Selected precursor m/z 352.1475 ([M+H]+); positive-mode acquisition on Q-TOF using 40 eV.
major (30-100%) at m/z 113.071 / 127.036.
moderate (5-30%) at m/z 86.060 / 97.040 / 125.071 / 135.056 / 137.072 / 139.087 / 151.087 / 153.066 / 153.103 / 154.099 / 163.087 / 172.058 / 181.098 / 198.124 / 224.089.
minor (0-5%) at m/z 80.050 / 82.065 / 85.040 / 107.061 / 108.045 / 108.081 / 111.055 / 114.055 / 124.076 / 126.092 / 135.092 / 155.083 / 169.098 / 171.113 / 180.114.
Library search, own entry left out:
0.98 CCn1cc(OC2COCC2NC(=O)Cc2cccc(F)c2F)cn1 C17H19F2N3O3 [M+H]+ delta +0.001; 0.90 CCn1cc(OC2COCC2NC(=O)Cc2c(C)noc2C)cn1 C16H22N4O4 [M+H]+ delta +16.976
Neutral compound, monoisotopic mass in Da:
351.1394
What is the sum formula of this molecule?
C17H19F2N3O3
Formula, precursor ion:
C17H20F2N3O3+
Best-matching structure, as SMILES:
Fc1ccc(F)cc1CC(=O)NC1COCC1Oc1cnn(CC)c1
